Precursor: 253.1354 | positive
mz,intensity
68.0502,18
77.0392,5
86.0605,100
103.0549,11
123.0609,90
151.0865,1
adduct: [M+H]+
candidate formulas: C6H17FN8S (+0.1 ppm), C13H17FN2O2 (+2.8 ppm), C13H20N2OS (-6.0 ppm); 12 CHNOPSFCl formulas within 10 ppm
formula: C13H17FN2O2
precursor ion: C13H18FN2O2+
name: N-[(3-fluoro-4-methylphenyl)methyl]-4-hydroxypyrrolidine-2-carboxamide
smiles: Cc1ccc(CNC(=O)C2CC(O)CN2)cc1F
instrument: Bruker timsTOF Pro 2
collision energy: 40 eV
ccs: 163.6
